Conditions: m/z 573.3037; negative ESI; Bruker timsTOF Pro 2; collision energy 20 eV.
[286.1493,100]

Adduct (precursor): [2M-H]-. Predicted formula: C12H19F2N5O.
